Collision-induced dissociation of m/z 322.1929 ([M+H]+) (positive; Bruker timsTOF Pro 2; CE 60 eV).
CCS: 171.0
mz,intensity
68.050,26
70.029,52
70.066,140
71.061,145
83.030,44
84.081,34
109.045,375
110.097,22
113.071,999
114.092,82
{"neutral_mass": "321.1853", "precursor_ion": "C17H25FN3O2+", "fragments": "114.092 C6H12NO+, 113.071 C5H9N2O+, 109.045 C7H6F+, 84.081 C5H10N+, 71.061 C3H7N2+, 70.066 C4H8N+, 70.029 C3H4NO+", "diagnostic_ions": "109.045 = fluorobenzyl, 84.081 = tetrahydropyridinium (piperidine type)", "formula": "C17H24FN3O2", "rdbe": "7", "groups": "tertiary amine, urea, benzene ring, piperidine, aryl fluoride", "smiles": "O=C1NCCN1CCN1CCCC(OCc2ccccc2F)C1"}
